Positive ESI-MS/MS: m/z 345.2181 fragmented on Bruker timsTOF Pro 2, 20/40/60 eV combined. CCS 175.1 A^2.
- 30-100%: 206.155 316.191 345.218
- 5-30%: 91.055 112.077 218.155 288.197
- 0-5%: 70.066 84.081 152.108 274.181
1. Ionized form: [M+H]+
2. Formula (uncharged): C20H28N2O3
3. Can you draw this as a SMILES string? CC1(C(=O)N2CCC(OCCCc3ccccc3)C2)CCC(=O)NC1
